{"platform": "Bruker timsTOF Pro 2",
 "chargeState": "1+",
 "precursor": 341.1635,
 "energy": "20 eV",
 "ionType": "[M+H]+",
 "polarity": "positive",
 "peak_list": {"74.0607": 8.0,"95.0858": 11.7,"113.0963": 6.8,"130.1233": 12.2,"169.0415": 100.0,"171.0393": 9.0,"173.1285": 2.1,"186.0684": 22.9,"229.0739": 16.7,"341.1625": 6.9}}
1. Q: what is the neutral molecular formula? C17H25ClN2O3
2. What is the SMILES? COCC(NC(=O)NC1CCOC(C)(C)C1)c1ccc(Cl)cc1
